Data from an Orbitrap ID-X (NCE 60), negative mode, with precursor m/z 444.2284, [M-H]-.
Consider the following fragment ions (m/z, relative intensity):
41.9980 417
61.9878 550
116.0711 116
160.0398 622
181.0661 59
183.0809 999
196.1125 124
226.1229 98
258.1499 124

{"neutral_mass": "445.2365", "precursor_ion": "C27H30N3O3-", "fragments": "183.0809 C13H11O-; 160.0398 C9H6NO2-; 41.9980 CNO-", "diagnostic_ions": "41.9980 = cyanate", "formula": "C27H31N3O3", "rdbe": "14", "class": "Isoquinolones and derivatives", "groups": "amide, lactam, methoxy, benzene ring, indole", "smiles": "c12ccccc1[nH]cc2CCNC(=O)C1c2ccccc2C(=O)N(CCOC)C12CCCC2"}
